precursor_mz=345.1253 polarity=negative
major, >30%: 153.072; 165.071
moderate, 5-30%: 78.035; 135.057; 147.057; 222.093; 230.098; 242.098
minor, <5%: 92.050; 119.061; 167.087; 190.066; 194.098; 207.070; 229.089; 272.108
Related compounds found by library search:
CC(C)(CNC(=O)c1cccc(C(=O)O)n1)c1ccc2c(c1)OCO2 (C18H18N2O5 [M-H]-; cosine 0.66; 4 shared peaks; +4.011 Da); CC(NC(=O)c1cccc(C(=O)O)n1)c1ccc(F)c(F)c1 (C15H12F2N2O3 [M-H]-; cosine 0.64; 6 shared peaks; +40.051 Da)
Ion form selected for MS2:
[M-H]-
Which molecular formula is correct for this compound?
C21H18N2O3
Product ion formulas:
222.093 C15H12NO-; 167.087 C13H11-; 165.071 C13H9-; 153.072 C12H9-; 147.057 C8H7N2O-; 135.057 C7H7N2O-; 119.061 C7H7N2-; 78.035 C5H4N-
Assigned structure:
CN(Cc1ccccc1-c1ccccc1)C(=O)c1ccc(C(=O)O)cn1
MS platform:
Bruker timsTOF Pro 2
Which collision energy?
40 eV
Collision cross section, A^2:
190.1
